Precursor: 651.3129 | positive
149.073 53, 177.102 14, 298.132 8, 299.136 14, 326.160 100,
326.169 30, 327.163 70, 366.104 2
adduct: [2M+H]+
formula: C17H19N5O2
smiles: CCN(CC)c1ccc(C(=O)Nc2ccc3[nH]c(=O)[nH]c3c2)cn1
instrument: Bruker timsTOF Pro 2
collision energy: 60 eV
ccs: 267.0
